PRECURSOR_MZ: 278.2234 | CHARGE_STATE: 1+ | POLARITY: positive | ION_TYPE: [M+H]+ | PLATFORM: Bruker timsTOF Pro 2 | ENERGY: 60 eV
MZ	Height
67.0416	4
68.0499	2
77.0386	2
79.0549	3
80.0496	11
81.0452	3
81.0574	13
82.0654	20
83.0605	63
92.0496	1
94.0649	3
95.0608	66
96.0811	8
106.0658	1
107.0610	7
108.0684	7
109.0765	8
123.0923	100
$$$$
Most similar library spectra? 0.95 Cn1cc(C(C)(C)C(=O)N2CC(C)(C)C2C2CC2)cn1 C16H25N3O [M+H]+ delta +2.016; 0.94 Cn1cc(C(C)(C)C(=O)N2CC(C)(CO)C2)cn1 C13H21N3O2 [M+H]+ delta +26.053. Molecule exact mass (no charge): 277.2154. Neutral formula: C16H27N3O. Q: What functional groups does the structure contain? amide; pyrazole. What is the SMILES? CC(C)C1N(C(=O)C(C)(C)c2cnn(C)c2)CC1(C)C.
